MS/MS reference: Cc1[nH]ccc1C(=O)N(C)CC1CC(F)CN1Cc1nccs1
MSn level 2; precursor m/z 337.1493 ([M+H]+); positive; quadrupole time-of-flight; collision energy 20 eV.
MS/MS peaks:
+++ > 30 %: 337.150 [C16H22FN4OS+], 230.113 [C10H17FN3S+]
++ 5–30 %: 232.110, 199.071 [C9H12FN2S+], 108.045 [C6H6NO+]
+ ≤ 5 %: 252.152 [C13H19FN3O+]
